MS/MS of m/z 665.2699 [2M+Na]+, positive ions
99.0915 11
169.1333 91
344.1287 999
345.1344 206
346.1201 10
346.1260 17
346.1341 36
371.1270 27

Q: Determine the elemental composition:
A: C17H23NO3S
Q: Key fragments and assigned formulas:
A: 344.1287 C17H23NNaO3S+
Q: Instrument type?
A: Bruker timsTOF Pro 2
Q: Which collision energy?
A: 40 eV
Q: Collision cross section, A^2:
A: 261.3
